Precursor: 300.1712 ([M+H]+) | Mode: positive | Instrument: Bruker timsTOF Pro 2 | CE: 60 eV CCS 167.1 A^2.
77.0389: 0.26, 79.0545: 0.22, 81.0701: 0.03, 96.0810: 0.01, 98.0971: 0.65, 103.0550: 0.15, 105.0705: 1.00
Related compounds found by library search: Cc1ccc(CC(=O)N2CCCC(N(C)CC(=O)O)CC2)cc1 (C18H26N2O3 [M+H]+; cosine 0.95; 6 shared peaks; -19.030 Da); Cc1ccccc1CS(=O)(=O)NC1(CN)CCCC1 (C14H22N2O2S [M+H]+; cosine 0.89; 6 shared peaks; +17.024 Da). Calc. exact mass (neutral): 299.1634. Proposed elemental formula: C17H21N3O2. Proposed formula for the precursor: C17H22N3O2+. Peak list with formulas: 105.0705 C8H9+; 98.0971 C6H12N+; 77.0389 C6H5+. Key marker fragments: 77.0389 = phenyl. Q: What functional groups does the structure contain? amide; benzene ring. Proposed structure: C1(c2ncon2)CCCCCN1C(=O)Cc1cccc(C)c1.
